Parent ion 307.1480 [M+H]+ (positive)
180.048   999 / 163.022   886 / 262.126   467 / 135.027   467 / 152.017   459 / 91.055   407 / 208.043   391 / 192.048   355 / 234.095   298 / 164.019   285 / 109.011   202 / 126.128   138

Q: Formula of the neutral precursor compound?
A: C16H22N2O2S
Q: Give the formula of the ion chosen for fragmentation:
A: C16H23N2O2S+
Q: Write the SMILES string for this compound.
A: CC(Sc1ccccc1C(=O)NCCC1(C)CC1)C(N)=O
Q: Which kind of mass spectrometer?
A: Bruker timsTOF Pro 2
Q: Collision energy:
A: 20/40/60 eV combined
Q: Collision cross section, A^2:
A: 173.8
